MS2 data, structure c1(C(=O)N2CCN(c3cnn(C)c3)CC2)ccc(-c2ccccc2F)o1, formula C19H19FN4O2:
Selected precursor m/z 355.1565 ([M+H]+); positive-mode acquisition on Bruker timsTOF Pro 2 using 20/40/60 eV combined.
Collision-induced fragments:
# major, > 30 %
133.0456 [C9H6F+]; 189.0357 [C11H6FO2+]; 355.1574 [C19H20FN4O2+]
# moderate, 5–30 %
232.0777 [C13H11FNO2+]; 312.1151 [C17H15FN3O2+]
# minor, ≤ 5 %
193.1093; 165.1142; 258.0936 [C15H13FNO2+]
CCS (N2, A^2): 188.7
